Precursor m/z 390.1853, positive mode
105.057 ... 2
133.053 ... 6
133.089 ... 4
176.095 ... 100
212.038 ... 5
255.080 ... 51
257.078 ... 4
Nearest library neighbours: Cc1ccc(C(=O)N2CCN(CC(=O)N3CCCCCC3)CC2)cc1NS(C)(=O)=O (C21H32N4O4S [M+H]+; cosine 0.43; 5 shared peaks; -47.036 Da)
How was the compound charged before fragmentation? [M+H]+
Give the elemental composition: C20H27N3O3S
What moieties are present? amide; aniline nitrogen; sulfonamide; benzene ring
Give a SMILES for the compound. CCN(CCNC(=O)c1ccc(C)c(NS(C)(=O)=O)c1)c1ccccc1C
Instrument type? Bruker timsTOF Pro 2
CE: 40 eV
CCS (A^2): 199.1
